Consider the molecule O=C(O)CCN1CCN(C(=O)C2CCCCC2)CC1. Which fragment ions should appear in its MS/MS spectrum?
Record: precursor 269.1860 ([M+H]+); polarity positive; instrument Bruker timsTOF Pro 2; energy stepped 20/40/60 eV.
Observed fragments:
m/z 70.066=0.04; 83.086=0.49; 84.068=0.02; 99.092=0.41; 111.080=0.04; 157.097=0.03; 159.113=1.00; 209.165=0.06; 226.144=0.06; 269.186=0.69.
